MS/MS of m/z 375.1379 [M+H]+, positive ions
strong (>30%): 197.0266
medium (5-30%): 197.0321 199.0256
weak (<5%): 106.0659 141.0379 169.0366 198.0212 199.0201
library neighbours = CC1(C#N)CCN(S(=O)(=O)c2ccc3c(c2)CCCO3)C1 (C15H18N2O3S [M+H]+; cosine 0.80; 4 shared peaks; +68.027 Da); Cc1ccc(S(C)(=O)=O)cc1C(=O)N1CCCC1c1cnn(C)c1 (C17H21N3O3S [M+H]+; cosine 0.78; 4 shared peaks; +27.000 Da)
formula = C19H22N2O4S
precursor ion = C19H23N2O4S+
fragments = 198.0212 C8H8NO3S+; 197.0266 C9H9O3S+; 141.0379 C7H9OS+
name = 2-[(3-methanesulfonyl-4-methylphenyl)formamido]-N,N-dimethyl-2-phenylacetamide
smiles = Cc1ccc(C(=O)NC(C(=O)N(C)C)c2ccccc2)cc1S(C)(=O)=O
instrument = Bruker timsTOF Pro 2
collision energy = 40 eV
ccs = 191.3
